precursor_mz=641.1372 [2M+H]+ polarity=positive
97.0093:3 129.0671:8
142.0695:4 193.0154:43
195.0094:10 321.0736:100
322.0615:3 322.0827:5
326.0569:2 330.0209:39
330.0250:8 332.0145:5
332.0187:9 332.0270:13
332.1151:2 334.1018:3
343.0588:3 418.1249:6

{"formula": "C15H16N2O2S2", "fragments": "142.0695 C7H12NS+, 129.0671 C5H9N2O2+, 97.0093 C5H5S+", "smiles": "O=C(NCc1ccsc1)C1CC1C(=O)NCc1ccsc1", "instrument": "Bruker timsTOF Pro 2", "collision_energy": "20 eV", "ccs": "234.6"}
